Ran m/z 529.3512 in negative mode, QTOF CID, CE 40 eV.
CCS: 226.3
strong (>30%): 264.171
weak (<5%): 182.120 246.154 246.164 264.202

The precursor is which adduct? [2M-H]-. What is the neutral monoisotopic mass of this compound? 265.1790. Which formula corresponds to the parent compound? C14H23N3O2. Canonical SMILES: CC(CO)(NC(=O)Cc1ccn[nH]1)C1CCCCC1.
